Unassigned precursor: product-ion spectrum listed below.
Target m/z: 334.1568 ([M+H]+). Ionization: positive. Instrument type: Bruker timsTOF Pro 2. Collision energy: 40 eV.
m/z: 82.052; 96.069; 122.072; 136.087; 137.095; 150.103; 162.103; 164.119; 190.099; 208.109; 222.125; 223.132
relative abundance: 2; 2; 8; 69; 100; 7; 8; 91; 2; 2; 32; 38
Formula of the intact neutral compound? C17H20FN3O3
Deduced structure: COC(=O)C1CCc2nnc(C(C)Oc3ccccc3F)n2CC1
Compound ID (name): methyl 3-[1-(2-fluorophenoxy)ethyl]-5H,6H,7H,8H,9H-[1,2,4]triazolo[4,3-a]azepine-7-carboxylate
